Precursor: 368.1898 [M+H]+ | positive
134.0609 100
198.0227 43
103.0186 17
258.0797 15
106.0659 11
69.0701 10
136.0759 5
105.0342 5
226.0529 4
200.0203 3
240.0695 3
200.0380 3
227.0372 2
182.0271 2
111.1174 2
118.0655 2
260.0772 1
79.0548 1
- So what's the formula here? C19H29NO4S
- Product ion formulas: 198.0227 C8H8NO3S+, 134.0609 C8H8NO+, 103.0186 C7H3O+
- Any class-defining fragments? 105.0342 = benzoyl
- Identify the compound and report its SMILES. COCCS(=O)(=O)c1ccc(C(=O)N(C)C2CCC(C)(C)CC2)cc1
- Which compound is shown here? N-(4,4-dimethylcyclohexyl)-4-(2-methoxyethanesulfonyl)-N-methylbenzamide
- Which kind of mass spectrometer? Bruker timsTOF Pro 2
- Collision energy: 40 eV
- CCS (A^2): 192.4
